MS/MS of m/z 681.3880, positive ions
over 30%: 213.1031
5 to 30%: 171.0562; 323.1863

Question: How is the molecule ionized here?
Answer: [2M+H]+
Question: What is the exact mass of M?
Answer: 340.1899
Question: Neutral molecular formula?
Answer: C19H24N4O2
Question: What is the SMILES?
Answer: CC(C)n1ncc(C(=O)NCC2CCCC(=O)N2)c1-c1ccccc1
Question: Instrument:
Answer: Bruker timsTOF Pro 2
Question: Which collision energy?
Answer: 60 eV
Question: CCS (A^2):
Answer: 259.1
